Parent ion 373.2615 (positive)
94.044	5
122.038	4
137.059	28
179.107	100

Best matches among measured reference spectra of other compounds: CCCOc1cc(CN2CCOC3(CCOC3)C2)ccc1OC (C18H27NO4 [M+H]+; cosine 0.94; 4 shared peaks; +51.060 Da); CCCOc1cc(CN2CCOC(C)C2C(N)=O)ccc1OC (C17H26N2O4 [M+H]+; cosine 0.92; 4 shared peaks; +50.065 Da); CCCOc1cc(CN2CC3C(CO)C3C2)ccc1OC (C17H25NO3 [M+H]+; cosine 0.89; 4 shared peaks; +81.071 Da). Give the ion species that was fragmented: [M+H]+. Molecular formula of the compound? C21H32N4O2. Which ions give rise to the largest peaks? 179.107 C11H15O2+, 137.059 C8H9O2+, 122.038 C7H6O2+. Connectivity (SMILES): CCCOc1cc(CN2CCCC(Cn3nc(C)nc3C)C2)ccc1OC. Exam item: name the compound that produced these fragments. 3-[(3,5-dimethyl-1H-1,2,4-triazol-1-yl)methyl]-1-[(4-methoxy-3-propoxyphenyl)methyl]piperidine. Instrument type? Bruker timsTOF Pro 2. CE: 40 eV. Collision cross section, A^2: 254.3.
